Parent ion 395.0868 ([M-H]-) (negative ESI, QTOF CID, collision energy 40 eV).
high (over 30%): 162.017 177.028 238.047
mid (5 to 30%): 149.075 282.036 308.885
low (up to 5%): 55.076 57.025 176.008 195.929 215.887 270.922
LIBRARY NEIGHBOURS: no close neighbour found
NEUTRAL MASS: 396.0933
CANDIDATE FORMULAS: C14H21ClN2O9 (+1.3 ppm), C18H15F3N2O5 (+1.9 ppm), C15H20Cl2F2N4O2 (+2.4 ppm), C13H22Cl2N6O2S (+9.8 ppm); 210 CHNOPSFCl formulas within 10 ppm
FORMULA: C18H15F3N2O5
SMILES: O=C(O)C1CN(C(=O)c2ccc(Oc3ccc(C(F)(F)F)cn3)cc2)CCO1
